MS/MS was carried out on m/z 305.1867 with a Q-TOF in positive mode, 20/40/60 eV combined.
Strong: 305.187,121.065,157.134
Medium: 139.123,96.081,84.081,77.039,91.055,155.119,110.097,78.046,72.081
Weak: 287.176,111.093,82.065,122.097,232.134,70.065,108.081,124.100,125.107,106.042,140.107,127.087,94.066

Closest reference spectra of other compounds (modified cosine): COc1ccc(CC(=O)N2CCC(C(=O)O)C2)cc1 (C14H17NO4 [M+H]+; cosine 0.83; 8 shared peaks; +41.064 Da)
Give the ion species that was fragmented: [M+H]+
Monoisotopic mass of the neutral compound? 304.1787
Possible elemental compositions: C17H24N2O3 (+2.4 ppm), C15H29O4P (-3.0 ppm), C16H29ClO3 (-3.6 ppm), C17H24F4 (-6.5 ppm), C10H21FN8O2 (+7.5 ppm); 15 CHNOPSFCl formulas within 10 ppm
Suggest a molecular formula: C17H24N2O3
Peak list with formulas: 157.134 C8H17N2O+; 139.123 C8H15N2+; 121.065 C8H9O+
Diagnostic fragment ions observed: 121.065 = methoxybenzyl; 91.055 = benzyl/tropylium; 77.039 = phenyl
Degrees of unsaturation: 7
Enter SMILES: COc1ccc(CC(=O)N2CC3CCCN3CC2CO)cc1
